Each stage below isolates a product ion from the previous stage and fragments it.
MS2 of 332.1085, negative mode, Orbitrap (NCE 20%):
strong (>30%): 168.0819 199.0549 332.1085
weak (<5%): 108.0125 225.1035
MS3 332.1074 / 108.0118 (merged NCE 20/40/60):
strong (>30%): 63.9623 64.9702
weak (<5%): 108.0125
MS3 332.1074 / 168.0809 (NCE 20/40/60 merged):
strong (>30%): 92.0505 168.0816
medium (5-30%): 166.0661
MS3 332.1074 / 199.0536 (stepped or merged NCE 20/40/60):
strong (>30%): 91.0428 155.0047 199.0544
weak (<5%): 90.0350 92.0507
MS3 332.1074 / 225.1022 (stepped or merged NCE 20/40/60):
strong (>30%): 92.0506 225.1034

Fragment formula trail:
C16H18N3O3S-, minus C14H12N2O gives C2H6NO2S-
C16H18N3O3S-, minus C8H7NO gives C8H11N2O2S-
C16H18N3O3S-, minus C2H5NO2S gives C14H13N2O-
Question: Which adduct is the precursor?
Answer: [M-H]-
Question: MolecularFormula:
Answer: C16H19N3O3S
Question: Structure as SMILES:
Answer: CN(C)S(=O)(=O)N(CC(=O)Nc1ccccc1)c1ccccc1
